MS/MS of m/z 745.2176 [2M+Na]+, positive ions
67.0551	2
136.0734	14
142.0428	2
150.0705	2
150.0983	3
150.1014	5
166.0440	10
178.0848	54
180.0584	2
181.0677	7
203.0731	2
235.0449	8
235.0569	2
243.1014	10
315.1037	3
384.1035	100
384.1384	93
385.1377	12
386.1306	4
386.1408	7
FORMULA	C16H18F3NO5
SMILES	O=C(O)CCN(C(=O)c1ccc(OC(F)(F)F)cc1)C1CCOCC1
INSTRUMENT	Bruker timsTOF Pro 2
COLLISION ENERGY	60 eV
CCS	260.5
